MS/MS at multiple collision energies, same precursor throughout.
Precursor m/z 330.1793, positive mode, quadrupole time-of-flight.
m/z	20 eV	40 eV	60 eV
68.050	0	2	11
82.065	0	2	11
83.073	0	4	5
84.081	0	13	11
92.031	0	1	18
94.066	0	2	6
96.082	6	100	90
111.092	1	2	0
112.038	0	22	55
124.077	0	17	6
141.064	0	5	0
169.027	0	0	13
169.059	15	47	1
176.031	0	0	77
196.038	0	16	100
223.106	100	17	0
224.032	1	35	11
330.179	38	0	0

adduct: [M+H]+
fragments: 223.106 C9H14F3N2O+; 176.031 C7H5F3NO+; 169.059 C5H8F3N2O+; 124.077 C7H10NO+; 112.038 C3H5F3N+; 96.082 C6H10N+; 92.031 C3H4F2N+; 84.081 C5H10N+
formula: C16H22F3N3O
smiles: Cc1ccc(NC2CCN(CC(=O)NCC(F)(F)F)CC2)cc1
